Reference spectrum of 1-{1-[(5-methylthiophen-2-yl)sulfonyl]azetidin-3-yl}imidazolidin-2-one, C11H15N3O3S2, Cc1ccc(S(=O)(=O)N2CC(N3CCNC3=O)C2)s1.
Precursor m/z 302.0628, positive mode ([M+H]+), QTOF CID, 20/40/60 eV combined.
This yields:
**> 30 %** 302.063	99.056	113.072	160.973	125.072	113.006
**5–30 %** 85.011	97.012	87.056	141.090	70.029	80.050	162.969	216.015
**≤ 5 %** 71.061	152.054	82.065	111.027	85.076	70.065
CCS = 162.0
